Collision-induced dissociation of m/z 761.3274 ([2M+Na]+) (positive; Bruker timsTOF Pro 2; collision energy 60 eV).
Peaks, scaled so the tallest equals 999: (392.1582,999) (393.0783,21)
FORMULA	C20H23N3O4
